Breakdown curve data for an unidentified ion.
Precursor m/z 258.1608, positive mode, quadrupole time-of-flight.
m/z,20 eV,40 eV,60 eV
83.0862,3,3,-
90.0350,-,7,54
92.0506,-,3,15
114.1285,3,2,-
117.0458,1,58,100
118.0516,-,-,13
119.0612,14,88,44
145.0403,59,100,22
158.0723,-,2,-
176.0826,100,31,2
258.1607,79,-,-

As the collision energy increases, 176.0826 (C9H10N3O+) gives way to 117.0458 (C7H5N2+) as the dominant ion.
1. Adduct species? [M+H]+
2. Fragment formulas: 176.0826 C9H10N3O+; 145.0403 C8H5N2O+; 119.0612 C7H7N2+; 117.0458 C7H5N2+; 92.0506 C6H6N+
3. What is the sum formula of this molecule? C15H19N3O
4. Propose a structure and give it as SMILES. CC(N(C)C(=O)c1ccc2[nH]cnc2c1)C1(C)CC1
5. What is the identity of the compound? N-methyl-N-[1-(1-methylcyclopropyl)ethyl]-1H-1,3-benzodiazole-5-carboxamide
